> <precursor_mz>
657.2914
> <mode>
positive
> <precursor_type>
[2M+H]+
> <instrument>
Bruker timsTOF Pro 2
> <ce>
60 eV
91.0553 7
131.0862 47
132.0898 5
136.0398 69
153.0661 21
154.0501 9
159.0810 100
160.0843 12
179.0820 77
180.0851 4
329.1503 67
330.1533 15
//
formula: C18H20N2O4
diagnostic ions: 91.0553 = benzyl/tropylium
groups: carboxylic acid, amide, benzene ring, pyridine
smiles: O=c1cc(C(=O)NC(C)C(Cc2ccccc2)C(=O)O)ccn1C
